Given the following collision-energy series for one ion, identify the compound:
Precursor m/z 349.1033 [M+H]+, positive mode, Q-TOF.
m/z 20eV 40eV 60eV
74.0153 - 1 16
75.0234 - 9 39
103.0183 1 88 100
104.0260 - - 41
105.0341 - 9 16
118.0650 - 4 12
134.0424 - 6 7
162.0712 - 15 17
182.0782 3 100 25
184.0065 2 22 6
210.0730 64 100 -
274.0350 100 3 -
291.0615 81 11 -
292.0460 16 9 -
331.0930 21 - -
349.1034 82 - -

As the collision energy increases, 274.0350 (C11H10F2NO3S+) gives way to 103.0183 (C7H3O+) as the dominant ion.
Q: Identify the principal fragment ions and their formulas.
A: 331.0930 C14H17F2N2O3S+, 291.0615 C11H13F2N2O3S+, 274.0350 C11H10F2NO3S+, 210.0730 C11H10F2NO+, 184.0065 C7H6NO3S+, 182.0782 C10H10F2N+, 162.0712 C10H9FN+, 118.0650 C8H8N+
Q: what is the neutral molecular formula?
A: C14H18F2N2O4S
Q: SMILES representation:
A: CC(CO)NS(=O)(=O)c1ccc(C(=O)N2CC(F)C(F)C2)cc1
